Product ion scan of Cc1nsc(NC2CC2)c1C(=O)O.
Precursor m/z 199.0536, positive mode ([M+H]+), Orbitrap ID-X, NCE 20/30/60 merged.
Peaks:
42.0338[11%] [C2H4N+],
44.9793[26%],
58.9949[5%],
68.0494[4%],
73.0106[29%],
74.0058[3%],
85.0106[4%],
100.0216[6%] [C4H6NS+],
112.0216[3%],
153.0482[100%] [C7H9N2S+],
181.0432[57%] [C8H9N2OS+],
199.0538[60%] [C8H11N2O2S+]
